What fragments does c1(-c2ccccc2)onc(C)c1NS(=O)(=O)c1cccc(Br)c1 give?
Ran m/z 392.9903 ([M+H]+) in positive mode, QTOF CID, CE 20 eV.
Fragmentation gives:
69.045 | 8 C3H5N2+
77.039 | 6 C6H5+
105.034 | 100
130.066 | 3 C9H8N+
145.077 | 11 C9H9N2+
146.084 | 18 C9H10N2+
148.076 | 13
174.080 | 46 C10H10N2O+
202.917 | 26 C6H4BrOS+
218.911 | 2 C6H4BrO2S+
392.992 | 22 C16H14BrN2O3S+
CCS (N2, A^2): 173.6
